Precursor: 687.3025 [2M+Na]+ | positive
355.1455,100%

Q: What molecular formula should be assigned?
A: C18H24N2O2S
Q: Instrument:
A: Bruker timsTOF Pro 2
Q: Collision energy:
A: 20 eV
Q: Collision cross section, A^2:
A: 250.3
